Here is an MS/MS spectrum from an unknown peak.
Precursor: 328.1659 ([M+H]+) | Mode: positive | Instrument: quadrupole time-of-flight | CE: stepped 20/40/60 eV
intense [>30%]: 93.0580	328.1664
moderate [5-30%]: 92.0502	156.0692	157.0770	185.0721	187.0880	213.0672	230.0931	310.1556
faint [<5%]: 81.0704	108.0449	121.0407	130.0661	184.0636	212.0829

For [M+H]+ the neutral molecule weighs 328.1659 - 1.0073 = 327.1586.
How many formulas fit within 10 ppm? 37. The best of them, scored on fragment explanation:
C18H21N3O3 +1.0 ppm, 100%
C12H22N7O2P +4.2 ppm, 77%
C11H18FN9O2 +5.7 ppm, 91%
C16H20F3N3O +8.5 ppm, 77%
C14H17N9O +9.2 ppm, 88%
Final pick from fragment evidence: C18H21N3O3, at +1.0 ppm, RDBE 10.
Fragment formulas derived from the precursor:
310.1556 C18H20N3O2+, loss of water (H2O)
230.0931 C12H12N3O2+, loss of C6H10O
213.0672 C12H9N2O2+, loss of C6H13NO
187.0880 C11H11N2O+, loss of C7H11NO2
185.0721 C11H9N2O+, loss of C7H13NO2
157.0770 C10H9N2+, loss of C8H13NO3
156.0692 C10H8N2+, loss of C8H14NO3
93.0580 C6H7N+, loss of C12H15N2O3
92.0502 C6H6N+, loss of C12H16N2O3
Identification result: N-(4-hydroxycyclohexyl)-3-[(pyridin-4-yl)methoxy]pyridine-2-carboxamide (C18H21N3O3) with SMILES c1ccc(OCc2ccncc2)c(C(=O)NC2CCC(O)CC2)n1.
